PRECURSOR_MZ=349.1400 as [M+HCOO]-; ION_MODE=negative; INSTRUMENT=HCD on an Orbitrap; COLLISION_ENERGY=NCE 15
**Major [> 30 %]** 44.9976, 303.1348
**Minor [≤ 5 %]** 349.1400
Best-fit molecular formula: C16H20N2O4. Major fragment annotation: 303.1348 C16H19N2O4-. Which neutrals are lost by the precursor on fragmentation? CH2O2 (formic acid from the adduct) to 303.1348. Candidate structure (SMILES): Cc1noc(C)c1CC(=O)NCC1(O)CCCc2occc21.
